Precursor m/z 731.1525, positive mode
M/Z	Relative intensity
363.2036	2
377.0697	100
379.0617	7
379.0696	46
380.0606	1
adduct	[2M+Na]+
formula	C16H19ClN2O3S
instrument	Bruker timsTOF Pro 2
collision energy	40 eV
ccs	270.2
